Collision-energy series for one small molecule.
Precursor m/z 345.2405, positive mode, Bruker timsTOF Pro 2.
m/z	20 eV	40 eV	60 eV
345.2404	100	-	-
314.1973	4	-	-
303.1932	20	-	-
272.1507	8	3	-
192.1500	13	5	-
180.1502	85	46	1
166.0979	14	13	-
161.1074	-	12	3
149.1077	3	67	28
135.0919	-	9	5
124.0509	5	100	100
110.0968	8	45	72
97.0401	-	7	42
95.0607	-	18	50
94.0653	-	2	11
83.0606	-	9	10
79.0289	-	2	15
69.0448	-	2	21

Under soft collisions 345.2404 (C18H29N6O+) leads; under hard collisions 124.0509 (C5H6N3O+) leads.
What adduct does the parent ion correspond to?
[M+H]+
Best-fit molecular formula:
C18H28N6O
Annotated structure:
CC(C)Oc1nccnc1NCC1CCCN(C)C1c1ccnn1C
State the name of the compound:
N-{[(2R,3S)-1-methyl-2-(1-methyl-1H-pyrazol-5-yl)piperidin-3-yl]methyl}-3-(propan-2-yloxy)pyrazin-2-amine
